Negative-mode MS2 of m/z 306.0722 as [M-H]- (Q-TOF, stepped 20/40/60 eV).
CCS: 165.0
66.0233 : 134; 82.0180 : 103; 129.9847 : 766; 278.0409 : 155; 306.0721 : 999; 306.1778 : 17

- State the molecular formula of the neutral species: C14H14FN3O2S
- Fragment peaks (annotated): 278.0409 C12H9FN3O2S-, 129.9847 C3H2N2O2S-
- Propose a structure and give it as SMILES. O=S(=O)(c1cn[nH]c1)N1CC2(CCC2)c2c(F)cccc21
